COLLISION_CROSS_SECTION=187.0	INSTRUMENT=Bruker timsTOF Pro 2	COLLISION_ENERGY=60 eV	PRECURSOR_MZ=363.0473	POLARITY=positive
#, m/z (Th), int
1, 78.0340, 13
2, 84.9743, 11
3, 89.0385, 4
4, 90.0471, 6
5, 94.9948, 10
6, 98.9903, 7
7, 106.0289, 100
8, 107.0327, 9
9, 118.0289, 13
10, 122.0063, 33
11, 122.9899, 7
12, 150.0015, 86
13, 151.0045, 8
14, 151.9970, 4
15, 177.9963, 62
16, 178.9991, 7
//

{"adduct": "[M+H]+", "neutral_mass": "362.0395", "candidate_formulas": "C16H14N2O4S2 (+1.4 ppm), C20H6N6S (+7.1 ppm), C18H10ClF3N2O (-9.3 ppm), C13H16ClN2O6P (-9.5 ppm), C11H17ClF6S2 (+9.9 ppm); 165 CHNOPSFCl formulas within 10 ppm", "formula": "C16H14N2O4S2", "fragments": "177.9963 C8H4NO2S+, 150.0015 C7H4NOS+, 122.9899 C6H3OS+, 122.0063 C6H4NS+, 90.0471 C7H6+", "smiles": "Cc1cc(NC(=O)c2csc(-c3ccoc3)n2)ccc1S(C)(=O)=O"}
